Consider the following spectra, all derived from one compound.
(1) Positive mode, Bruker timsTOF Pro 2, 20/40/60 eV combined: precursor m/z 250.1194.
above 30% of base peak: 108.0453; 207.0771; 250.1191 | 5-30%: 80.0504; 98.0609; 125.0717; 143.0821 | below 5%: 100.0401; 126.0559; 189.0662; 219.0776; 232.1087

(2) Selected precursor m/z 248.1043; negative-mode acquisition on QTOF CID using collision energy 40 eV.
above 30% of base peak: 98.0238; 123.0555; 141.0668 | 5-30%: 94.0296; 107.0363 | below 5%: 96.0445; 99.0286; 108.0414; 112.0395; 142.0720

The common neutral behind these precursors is 249.1121 from 250.1194 as [M+H]+; 249.1116 from 248.1043 as [M-H]-.
Question: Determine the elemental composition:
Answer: C12H15N3O3
Question: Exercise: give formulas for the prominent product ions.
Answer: from the [M-H]- precursor, 141.0668 C6H9N2O2-, 123.0555 C6H7N2O-, 107.0363 C6H5NO-, 98.0238 C4H4NO2-, 94.0296 C5H4NO-
Question: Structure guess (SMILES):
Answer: CN1CC(C(=O)NCc2ncccc2O)CC1=O
